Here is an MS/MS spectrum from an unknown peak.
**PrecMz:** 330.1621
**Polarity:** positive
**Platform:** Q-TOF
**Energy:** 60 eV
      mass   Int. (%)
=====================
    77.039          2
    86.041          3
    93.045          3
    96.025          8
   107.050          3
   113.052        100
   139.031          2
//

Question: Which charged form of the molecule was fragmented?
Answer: [M+H]+
Question: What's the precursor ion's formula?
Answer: C18H21FN3O2+
Question: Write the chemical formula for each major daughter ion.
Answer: 113.052 C5H6FN2+; 96.025 C5H3FN+
Question: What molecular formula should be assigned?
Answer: C18H20FN3O2
Question: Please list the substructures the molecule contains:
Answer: urea, benzene ring, pyridine, aryl fluoride
Question: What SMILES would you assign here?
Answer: O=C(NCc1ccccc1OC1CCCC1)Nc1ccncc1F
